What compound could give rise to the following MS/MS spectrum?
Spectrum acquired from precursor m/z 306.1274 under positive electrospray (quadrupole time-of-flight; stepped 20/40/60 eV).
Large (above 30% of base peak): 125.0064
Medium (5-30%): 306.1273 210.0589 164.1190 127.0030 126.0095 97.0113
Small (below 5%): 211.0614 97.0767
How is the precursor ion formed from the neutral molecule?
[M+H]+
Exact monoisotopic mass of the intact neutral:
305.1198
Proposed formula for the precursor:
C15H20N3O2S+
Label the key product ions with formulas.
210.0589 C10H12NO2S+, 164.1190 C9H14N3+, 125.0064 C6H5OS+
Which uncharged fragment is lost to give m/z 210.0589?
C5H8N2
Provide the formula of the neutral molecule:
C15H19N3O2S
What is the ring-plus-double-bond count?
8
Inferred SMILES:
c1nn(C)c(C)c1C1OCCC1NC(=O)c1cscc1C
Name:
N-[(2R,3S)-2-(1,5-dimethyl-1H-pyrazol-4-yl)oxolan-3-yl]-4-methylthiophene-3-carboxamide
